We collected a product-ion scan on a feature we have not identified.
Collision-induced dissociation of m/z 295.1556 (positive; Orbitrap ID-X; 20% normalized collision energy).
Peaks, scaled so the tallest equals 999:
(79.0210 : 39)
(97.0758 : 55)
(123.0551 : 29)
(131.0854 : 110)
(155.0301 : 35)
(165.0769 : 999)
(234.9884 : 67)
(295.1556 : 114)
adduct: [M+H]+
precursor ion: C17H19N4O+
fragments: 165.0769 C7H9N4O+; 131.0854 C10H11+; 97.0758 C5H9N2+
formula: C17H18N4O
rdbe: 11
smiles: Cc1cnn(C)c1-c1nc(C2(c3ccccc3)CCC2)no1
name: 5-(1,4-dimethyl-1H-pyrazol-5-yl)-3-(1-phenylcyclobutyl)-1,2,4-oxadiazole
